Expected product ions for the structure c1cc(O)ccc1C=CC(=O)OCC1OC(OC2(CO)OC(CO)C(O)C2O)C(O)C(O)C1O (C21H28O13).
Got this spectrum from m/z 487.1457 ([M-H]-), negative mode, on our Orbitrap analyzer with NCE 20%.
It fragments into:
87.0089 4
145.0296 100
163.0402 82
205.0507 6
235.0604 14
265.0710 24
307.0808 23
325.0909 15
487.1440 97
